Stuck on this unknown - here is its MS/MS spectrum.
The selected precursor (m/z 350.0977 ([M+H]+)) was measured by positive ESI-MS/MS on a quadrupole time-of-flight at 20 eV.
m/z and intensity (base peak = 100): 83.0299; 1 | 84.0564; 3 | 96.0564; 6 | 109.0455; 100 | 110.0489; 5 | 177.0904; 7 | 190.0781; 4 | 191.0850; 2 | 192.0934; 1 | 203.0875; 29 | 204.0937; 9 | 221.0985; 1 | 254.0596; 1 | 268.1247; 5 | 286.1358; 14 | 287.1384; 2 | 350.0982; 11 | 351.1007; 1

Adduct [M+H]+ -> M = 350.0977 - 1.0073 = 349.0904 Da
Searched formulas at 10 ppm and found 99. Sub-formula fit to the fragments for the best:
C13H17F2N3O4S -1.0 ppm, 98%
C8H18ClF2N7O2S +1.4 ppm, 98%
C16H16FN3O3S +2.2 ppm, 98%
C14H21FNO4PS -2.5 ppm, 99%
Fragment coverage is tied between C16H16FN3O3S and C14H21FNO4PS; the assignment is C16H16FN3O3S (+2.2 ppm, RDBE 10).
The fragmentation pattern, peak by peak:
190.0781 C10H9FN3+, loss of C6H8O3S
109.0455 C7H6F+, loss of C9H11N3O3S; fluorobenzyl
Verdict: Cc1cc(S(=O)(=O)Nc2ccnn2Cc2ccc(F)cc2)c(C)o1 (formula C16H16FN3O3S).
